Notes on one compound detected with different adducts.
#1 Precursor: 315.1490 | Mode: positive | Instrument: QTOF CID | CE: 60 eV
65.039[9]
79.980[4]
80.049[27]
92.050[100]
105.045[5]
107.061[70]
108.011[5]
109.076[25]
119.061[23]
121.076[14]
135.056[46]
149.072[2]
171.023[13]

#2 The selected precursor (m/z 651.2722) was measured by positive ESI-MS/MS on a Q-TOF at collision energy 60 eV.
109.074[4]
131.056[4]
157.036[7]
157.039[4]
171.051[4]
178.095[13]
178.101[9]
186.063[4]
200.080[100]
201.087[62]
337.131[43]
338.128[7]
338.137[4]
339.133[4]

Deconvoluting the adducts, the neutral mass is 314.1417 from 315.1490 as [M+H]+, 314.1415 from 651.2722 as [2M+Na]+.
- Molecular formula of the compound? C13H22N4O3S
- Exercise: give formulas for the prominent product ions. from the [2M+Na]+ precursor, 337.131 C13H22N4NaO3S+; 200.080 C9H11N3NaO+; 178.101 C6H16N3OS+
- Identify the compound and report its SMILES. CCN(CC)S(=O)(=O)N(C)CC(=O)Nc1ccc(C)cn1
